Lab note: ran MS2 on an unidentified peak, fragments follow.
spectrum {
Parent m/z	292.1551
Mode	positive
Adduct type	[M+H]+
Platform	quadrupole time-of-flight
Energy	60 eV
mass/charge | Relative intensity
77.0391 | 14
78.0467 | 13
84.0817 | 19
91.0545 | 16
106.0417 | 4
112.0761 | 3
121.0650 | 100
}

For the [M+H]+ case the neutral comes to 292.1551 - 1.0073 = 291.1478 Da.
Formula: C16H21NO4, +2.6 ppm, RDBE 7 (one of 18 candidates at 10 ppm).
Given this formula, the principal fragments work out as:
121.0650 C8H9O+, loss of C8H13NO3; methoxybenzyl
106.0417 C7H6O+, loss of C9H16NO3
91.0545 C7H7+, loss of C9H15NO4; benzyl/tropylium
84.0817 C5H10N+, loss of C11H12O4; tetrahydropyridinium (piperidine type)
78.0467 C6H6+, loss of C10H16NO4
77.0391 C6H5+, loss of C10H17NO4; phenyl
Suggested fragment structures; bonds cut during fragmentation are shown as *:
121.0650 *Cc1ccc(OC)cc1
106.0417 *c1ccc(OC)cc1
91.0545 *Cc1ccc(*)cc1
84.0817 *C1CCCN(*)C1
Correct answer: COc1ccc(CCC(=O)N2CCCC(C(=O)O)C2)cc1 with formula C16H21NO4
